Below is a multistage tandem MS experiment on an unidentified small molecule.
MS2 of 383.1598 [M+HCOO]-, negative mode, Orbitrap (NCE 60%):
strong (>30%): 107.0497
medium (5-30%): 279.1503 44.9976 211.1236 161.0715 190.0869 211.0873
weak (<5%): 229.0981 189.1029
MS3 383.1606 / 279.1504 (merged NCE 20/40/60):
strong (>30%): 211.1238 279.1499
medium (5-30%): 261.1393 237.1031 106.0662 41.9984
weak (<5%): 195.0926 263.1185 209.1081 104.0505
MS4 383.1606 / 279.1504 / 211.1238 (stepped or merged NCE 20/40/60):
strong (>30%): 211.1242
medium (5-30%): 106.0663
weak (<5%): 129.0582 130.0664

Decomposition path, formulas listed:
C21H23N2O5-, minus C3H4O4 gives C18H19N2O-, minus C4H4O gives C14H15N2-
formula: C20H22N2O3
smiles: Cc1ccc(NC(=O)COc2ccccc2C)cc1NC(=O)C1CC1
